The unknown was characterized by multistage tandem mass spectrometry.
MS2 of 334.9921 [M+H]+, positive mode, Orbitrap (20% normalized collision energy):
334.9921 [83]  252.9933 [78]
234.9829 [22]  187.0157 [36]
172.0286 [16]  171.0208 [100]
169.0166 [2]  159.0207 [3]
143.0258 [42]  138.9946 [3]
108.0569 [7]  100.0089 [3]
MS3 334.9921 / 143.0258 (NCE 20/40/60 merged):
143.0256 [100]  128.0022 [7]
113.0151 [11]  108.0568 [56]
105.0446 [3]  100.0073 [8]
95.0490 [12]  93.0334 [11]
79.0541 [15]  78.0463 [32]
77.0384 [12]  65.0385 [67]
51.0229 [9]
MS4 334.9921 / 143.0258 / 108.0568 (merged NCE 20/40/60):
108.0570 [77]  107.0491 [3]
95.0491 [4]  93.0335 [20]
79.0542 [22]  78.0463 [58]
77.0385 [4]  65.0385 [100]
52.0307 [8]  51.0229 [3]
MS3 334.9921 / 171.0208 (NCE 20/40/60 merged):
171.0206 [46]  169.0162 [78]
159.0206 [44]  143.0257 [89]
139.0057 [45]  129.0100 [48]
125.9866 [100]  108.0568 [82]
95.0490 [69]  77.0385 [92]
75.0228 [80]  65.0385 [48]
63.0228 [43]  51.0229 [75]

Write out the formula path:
C11H12ClN2O4S2+, minus C4H4N2O3S2 gives C7H8ClO+, minus Cl gives C7H8O+
C11H12ClN2O4S2+, minus C3H4N2O2S2 gives C8H8ClO2+
Which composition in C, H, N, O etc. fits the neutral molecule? C11H11ClN2O4S2. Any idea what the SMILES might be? O(C)c1cc(S(=O)(=O)Nc2nccs2)c(OC)cc1Cl.
